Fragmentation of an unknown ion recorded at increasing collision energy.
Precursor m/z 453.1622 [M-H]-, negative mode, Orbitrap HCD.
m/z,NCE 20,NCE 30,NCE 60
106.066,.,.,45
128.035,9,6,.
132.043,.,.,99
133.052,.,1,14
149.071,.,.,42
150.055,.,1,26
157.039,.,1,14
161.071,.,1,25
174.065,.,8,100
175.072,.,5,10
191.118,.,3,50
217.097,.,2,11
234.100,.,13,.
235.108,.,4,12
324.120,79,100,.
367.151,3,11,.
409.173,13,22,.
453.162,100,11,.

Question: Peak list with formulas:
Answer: 409.173 C19H21N8O3-; 235.108 C12H15N2O3-; 217.097 C12H13N2O2-; 191.118 C11H15N2O-; 161.071 C9H9N2O-; 157.039 C6H7NO4-; 132.043 C5H8O4-; 106.066 C7H8N-
Question: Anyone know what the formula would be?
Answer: C20H22N8O5
Question: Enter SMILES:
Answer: CN(Cc1cnc2nc(N)nc(N)c2n1)c1ccc(C(=O)NC(CCC(=O)O)C(=O)O)cc1
Question: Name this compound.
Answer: methotrexate
